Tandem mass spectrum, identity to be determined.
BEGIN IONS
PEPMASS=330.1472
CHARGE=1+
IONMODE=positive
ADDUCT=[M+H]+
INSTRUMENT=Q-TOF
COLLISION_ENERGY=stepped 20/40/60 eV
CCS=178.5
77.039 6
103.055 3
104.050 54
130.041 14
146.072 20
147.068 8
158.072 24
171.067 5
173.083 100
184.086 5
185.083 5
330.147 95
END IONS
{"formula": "C18H15N7", "smiles": "c1ccc(-c2nnc3n2CCN(c2ccc4nccnc4n2)C3)cc1"}
